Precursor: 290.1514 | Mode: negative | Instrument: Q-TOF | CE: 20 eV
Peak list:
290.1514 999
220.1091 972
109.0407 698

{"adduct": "[M-H]-", "candidate_formulas": "C8H21N9OS (-1.0 ppm), C15H21N3O3 (+1.3 ppm), C15H21F4N (-8.0 ppm), C13H20F3N3O (+9.7 ppm); 14 CHNOPSFCl formulas within 10 ppm", "formula": "C15H21N3O3", "fragments": "220.1091 C11H14N3O2-; 109.0407 C5H5N2O-", "rdbe": "7", "smiles": "C1CCCC(C(=O)Nc2cnccc2O)N1C(=O)CCC"}
